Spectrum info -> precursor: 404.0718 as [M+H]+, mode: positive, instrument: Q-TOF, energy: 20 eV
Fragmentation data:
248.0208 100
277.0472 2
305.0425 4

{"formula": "C16H16F3N3O2S2", "fragments": "305.0425 C14H13N2O2S2+", "smiles": "O=C(CNC(=O)c1c(-n2cccc2)sc2c1CCSC2)NCC(F)(F)F"}
